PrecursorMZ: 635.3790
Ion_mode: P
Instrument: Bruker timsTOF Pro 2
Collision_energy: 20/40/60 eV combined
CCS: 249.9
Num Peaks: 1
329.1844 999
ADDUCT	[2M+Na]+
NEUTRAL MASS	306.1943
FORMULA	C17H26N2O3
FRAGMENTS	329.1844 C17H26N2NaO3+
